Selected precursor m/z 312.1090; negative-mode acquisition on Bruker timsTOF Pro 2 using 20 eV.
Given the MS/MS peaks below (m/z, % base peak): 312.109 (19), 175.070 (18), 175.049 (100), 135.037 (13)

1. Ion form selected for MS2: [M-H]-
2. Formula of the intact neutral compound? C13H14F3N5O
3. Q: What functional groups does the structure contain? urea; pyridine; pyrazole; trifluoromethyl
4. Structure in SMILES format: C(F)(F)(F)c1ncc(NC(=O)NCCc2cn[nH]c2)cc1C
5. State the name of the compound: 1-[5-methyl-6-(trifluoromethyl)pyridin-3-yl]-3-[2-(1H-pyrazol-4-yl)ethyl]urea
